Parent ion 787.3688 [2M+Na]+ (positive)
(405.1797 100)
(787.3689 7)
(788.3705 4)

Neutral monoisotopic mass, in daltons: 382.1893
What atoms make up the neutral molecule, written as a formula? C22H26N2O4
Which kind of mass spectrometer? Bruker timsTOF Pro 2
Energy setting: 20 eV
CCS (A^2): 292.2
